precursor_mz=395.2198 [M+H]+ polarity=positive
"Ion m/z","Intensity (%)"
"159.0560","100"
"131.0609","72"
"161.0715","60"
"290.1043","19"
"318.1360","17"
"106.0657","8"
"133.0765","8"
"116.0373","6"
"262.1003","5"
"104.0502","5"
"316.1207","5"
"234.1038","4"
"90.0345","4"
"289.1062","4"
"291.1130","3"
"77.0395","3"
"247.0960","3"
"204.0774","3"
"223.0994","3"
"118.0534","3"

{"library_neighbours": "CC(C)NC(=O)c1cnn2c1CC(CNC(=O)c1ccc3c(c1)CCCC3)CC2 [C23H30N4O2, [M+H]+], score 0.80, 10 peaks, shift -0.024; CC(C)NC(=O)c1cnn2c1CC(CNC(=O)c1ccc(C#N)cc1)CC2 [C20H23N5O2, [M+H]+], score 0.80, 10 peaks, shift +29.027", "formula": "C21H26N6O2", "precursor_ion": "C21H27N6O2+", "groups": "amide, benzene ring, imidazole, pyrazole", "smiles": "CC(C)NC(=O)c1cnn2c1CC(CNC(=O)c1ccc3c(c1)ncn3C)CC2", "instrument": "Bruker timsTOF Pro 2", "collision_energy": "60 eV", "ccs": "194.8"}
